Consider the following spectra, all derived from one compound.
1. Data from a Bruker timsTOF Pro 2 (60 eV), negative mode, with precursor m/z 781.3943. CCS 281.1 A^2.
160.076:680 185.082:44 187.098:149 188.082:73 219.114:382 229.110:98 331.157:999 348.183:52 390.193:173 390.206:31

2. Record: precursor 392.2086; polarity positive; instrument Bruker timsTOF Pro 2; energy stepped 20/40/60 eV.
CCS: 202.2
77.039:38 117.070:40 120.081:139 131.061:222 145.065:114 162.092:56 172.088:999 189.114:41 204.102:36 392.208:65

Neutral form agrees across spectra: 391.2008 from 781.3943 as [2M-H]-; 391.2013 from 392.2086 as [M+H]+.
1. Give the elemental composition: C22H25N5O2
2. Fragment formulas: from the [2M-H]- precursor, 390.193 C22H24N5O2-; 331.157 C20H19N4O-; 229.110 C12H13N4O-; 219.114 C12H15N2O2-; 160.076 C10H10NO-
3. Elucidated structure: CC(=O)NC(CC(=O)NC(c1ccccc1)c1n[nH]c(C)n1)c1ccc(C)cc1
4. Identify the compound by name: 3-acetamido-N-[(5-methyl-1H-1,2,4-triazol-3-yl)(phenyl)methyl]-3-(4-methylphenyl)propanamide
